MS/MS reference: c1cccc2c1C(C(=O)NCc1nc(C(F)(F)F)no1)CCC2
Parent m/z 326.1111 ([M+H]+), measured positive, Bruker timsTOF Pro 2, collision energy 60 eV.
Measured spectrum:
mz	I(rel)	label
91.0548	100
103.0550	3
115.0549	10
116.0626	22
128.0624	3
129.0703	15	C10H9+
131.0860	70	C10H11+
CCS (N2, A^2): 173.0
